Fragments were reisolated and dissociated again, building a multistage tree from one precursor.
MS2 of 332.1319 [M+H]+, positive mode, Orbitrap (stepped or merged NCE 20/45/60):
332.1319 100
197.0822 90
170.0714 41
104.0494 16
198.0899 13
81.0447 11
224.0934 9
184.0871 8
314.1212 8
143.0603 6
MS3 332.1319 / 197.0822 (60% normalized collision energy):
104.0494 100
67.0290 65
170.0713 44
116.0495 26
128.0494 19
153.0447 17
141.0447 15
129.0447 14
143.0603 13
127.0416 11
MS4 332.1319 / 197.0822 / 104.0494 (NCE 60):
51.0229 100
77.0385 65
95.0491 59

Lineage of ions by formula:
C16H16F2N5O+, minus C5H7F2NO gives C11H9N4+
{"formula": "C16H15F2N5O", "smiles": "Cn1nc(-c2ccccc2)c2c(NC(=O)C3CC3C(F)F)[nH]nc21"}
